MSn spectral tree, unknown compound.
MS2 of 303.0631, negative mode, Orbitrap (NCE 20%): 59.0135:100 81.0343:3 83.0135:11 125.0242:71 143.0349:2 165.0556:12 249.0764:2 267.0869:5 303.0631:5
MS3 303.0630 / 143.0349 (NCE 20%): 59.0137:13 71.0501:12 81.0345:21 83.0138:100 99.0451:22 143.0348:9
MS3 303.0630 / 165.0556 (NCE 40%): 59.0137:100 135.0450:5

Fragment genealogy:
C13H16ClO6-, minus C7H9ClO2 gives C6H7O4-
C13H16ClO6-, minus C4H7ClO3 gives C9H9O3-
1. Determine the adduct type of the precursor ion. [M+Cl]-
2. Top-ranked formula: C13H16O6
3. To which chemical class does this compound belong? Lactones / Gamma butyrolactones
4. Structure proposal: c1cccc(C(O)C(O)C(O)C2OC(=O)CC2O)c1
5. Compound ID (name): (4R,5S)-4-hydroxy-5-[(1S,2R,3R)-1,2,3-trihydroxy-3-phenylpropyl]oxolan-2-one
6. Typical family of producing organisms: Annonaceae
